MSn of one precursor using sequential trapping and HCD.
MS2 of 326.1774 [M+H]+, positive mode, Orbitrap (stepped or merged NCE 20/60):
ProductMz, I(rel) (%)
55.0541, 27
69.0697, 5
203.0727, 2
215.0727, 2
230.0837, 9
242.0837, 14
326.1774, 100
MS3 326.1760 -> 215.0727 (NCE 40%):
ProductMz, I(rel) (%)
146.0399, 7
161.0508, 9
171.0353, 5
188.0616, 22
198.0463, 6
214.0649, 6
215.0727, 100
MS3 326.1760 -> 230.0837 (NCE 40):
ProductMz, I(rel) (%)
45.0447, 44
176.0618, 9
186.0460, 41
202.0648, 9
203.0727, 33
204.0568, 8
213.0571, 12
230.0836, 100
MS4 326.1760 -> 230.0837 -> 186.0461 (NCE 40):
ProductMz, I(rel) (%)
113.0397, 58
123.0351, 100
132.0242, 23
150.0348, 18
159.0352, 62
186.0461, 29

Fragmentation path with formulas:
C18H21FN5+ -(C7H13N)-> C11H8FN4+
C18H21FN5+ -(C7H12)-> C11H9FN5+ -(CH4N2)-> C10H5FN3+
FORMULA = C18H20FN5
SMILES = c1cc(F)ccc1-n1ncc2c(N3CC(C)CC(C)C3)ncnc21
